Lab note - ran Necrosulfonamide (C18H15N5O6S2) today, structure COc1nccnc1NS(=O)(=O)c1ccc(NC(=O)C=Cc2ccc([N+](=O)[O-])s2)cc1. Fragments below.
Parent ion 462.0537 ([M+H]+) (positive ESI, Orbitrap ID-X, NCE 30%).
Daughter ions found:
+++ (over 30%): 273.0332 [C13H9N2O3S+], 181.9908 [C7H4NO3S+], 156.0114 [C6H6NO2S+], 125.0584 [C5H7N3O+]
++ (5 to 30%): 462.0527 [C18H16N5O6S2+], 336.9947 [C13H9N2O5S2+], 126.0662 [C5H8N3O+], 108.0444, 96.0556 [C4H6N3+]
+ (up to 5%): 275.0490 [C13H11N2O3S+], 165.9959 [C7H4NO2S+], 124.0506 [C5H6N3O+], 92.0495 [C6H6N+]
